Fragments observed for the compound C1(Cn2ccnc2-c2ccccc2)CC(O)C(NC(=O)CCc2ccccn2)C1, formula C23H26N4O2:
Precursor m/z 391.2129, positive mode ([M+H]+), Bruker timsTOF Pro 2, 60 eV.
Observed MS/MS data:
77.0395 2 C6H5+, 78.0345 10 C5H4N+, 93.0576 2 C6H7N+, 104.0504 3 C7H6N+, 106.0658 100 C7H8N+,
133.0774 3 C8H9N2+, 134.0609 51 C8H8NO+, 145.0772 34 C9H9N2+
